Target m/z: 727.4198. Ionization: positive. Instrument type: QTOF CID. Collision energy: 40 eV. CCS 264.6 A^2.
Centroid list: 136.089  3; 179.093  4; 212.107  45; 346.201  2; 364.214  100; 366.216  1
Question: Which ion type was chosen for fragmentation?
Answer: [2M+H]+
Question: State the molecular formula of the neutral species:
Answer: C21H25N5O
Question: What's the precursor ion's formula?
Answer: C42H51N10O2+
Question: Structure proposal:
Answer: Cc1cc(C(=O)NCCc2nnc3n2CCC3)c(C)n1Cc1ccccc1
